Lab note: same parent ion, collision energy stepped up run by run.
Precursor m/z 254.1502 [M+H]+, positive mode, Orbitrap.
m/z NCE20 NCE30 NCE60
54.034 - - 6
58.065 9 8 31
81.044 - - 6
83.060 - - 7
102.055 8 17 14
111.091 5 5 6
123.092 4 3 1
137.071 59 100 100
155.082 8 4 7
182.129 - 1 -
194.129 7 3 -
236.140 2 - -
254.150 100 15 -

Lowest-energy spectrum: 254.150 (C12H20N3O3+) on top. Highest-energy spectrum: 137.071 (C7H9N2O+) on top.
{"formula": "C12H19N3O3", "smiles": "CCc1cc(C(=O)N(CC)CCC(=O)O)n(C)n1"}
